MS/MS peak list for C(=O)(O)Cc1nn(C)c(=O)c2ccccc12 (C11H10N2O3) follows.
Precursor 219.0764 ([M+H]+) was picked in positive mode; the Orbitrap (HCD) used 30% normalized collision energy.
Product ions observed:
high: [175.0864, 201.0658]
mid: [144.0443, 146.0599, 159.0064, 160.0629, 173.0709, 186.0422, 219.0763]
low: [116.0493, 134.0598, 158.0599]
